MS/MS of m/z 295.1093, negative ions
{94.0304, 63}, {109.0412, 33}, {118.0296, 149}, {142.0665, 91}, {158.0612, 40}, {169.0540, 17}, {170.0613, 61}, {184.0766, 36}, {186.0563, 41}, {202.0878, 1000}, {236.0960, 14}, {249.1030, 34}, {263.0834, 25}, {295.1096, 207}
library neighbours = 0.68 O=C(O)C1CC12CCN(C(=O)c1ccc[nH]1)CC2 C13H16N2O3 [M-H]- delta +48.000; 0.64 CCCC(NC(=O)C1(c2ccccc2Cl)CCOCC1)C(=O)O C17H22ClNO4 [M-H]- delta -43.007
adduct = [M-H]-
neutral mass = 296.1161
candidate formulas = C10H16N8OS (-0.7 ppm), C17H16N2O3 (+1.6 ppm), C14H20ClF3O (+3.7 ppm), C14H20N2O3S (-9.7 ppm); 36 CHNOPSFCl formulas within 10 ppm
formula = C17H16N2O3
rdbe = 11
groups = amide, methoxy, benzene ring, furan
smiles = COc1ccccc1C(NC(=O)c1ccc[nH]1)c1ccco1
name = N-[(furan-2-yl)(2-methoxyphenyl)methyl]-1H-pyrrole-2-carboxamide
instrument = Bruker timsTOF Pro 2
collision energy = stepped 20/40/60 eV
